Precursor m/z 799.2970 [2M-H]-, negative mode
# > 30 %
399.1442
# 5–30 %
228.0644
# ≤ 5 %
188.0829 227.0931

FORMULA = C21H19F3N4O
RDBE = 13
GROUPS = amide, benzene ring, trifluoromethyl
SMILES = Cc1nc(C(NC(=O)C2CC2c2ccc(C(F)(F)F)cc2)c2ccccc2)n[nH]1
NAME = N-[(5-methyl-1H-1,2,4-triazol-3-yl)(phenyl)methyl]-2-[4-(trifluoromethyl)phenyl]cyclopropane-1-carboxamide
INSTRUMENT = Bruker timsTOF Pro 2
COLLISION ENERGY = stepped 20/40/60 eV
CCS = 278.2
